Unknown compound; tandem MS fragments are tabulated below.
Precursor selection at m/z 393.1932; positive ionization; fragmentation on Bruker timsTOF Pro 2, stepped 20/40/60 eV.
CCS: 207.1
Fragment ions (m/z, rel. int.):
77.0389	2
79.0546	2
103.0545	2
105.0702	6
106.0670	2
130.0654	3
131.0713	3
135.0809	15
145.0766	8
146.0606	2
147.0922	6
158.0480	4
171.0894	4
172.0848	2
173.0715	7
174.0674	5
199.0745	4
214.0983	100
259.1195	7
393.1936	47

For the [M+H]+ case the neutral comes to 393.1932 - 1.0073 = 392.1859 Da.
Searched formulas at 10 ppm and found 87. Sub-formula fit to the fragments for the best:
C19H25FN4O4 -0.2 ppm, 94%
C10H27F2N8O4P -0.4 ppm, 69%
C15H24N10OS +1.0 ppm, 87%
C15H29F4N2O3P +1.9 ppm, 64%
C22H24N4O3 +2.8 ppm, 94%
Equal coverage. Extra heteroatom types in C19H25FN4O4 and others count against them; C22H24N4O3 stands (+2.8 ppm, RDBE 13).
Peak-by-peak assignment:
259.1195 C13H15N4O2+, loss of C9H10O
214.0983 C12H12N3O+, loss of C10H13NO2
173.0715 C10H9N2O+, loss of C12H16N2O2
145.0766 C9H9N2+, loss of C13H16N2O3
135.0809 C9H11O+, loss of C13H14N4O2
The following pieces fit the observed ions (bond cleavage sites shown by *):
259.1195 *NC(=O)C(=O)Nc1cc(C)nn1-c1ccc(C)cc1
214.0983 *C(=O)Nc1cc(C)nn1-c1ccc(C)cc1
135.0809 *C(C)c1ccccc1OC
Here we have N'-[1-(2-methoxyphenyl)ethyl]-N-[3-methyl-1-(4-methylphenyl)-1H-pyrazol-5-yl]ethanediamide, C22H24N4O3, whose SMILES is COc1ccccc1C(C)NC(=O)C(=O)Nc1cc(C)nn1-c1ccc(C)cc1.
